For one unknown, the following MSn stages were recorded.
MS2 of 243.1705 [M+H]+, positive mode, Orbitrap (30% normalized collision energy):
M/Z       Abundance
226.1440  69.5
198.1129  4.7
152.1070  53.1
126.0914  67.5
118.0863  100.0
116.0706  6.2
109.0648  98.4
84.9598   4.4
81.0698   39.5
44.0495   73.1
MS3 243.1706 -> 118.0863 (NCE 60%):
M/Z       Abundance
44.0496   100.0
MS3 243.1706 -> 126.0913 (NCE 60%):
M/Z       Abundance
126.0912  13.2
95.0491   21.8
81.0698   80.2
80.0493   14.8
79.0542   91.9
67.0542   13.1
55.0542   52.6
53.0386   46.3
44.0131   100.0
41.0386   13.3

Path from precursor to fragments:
C12H23N2O3+ -(C7H11NO)-> C5H12NO2+
C12H23N2O3+ -(C5H11NO2)-> C7H12NO+
What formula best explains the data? C12H22N2O3. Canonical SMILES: NCC1CCCC1C(=O)NC(C)C(=O)OCC.
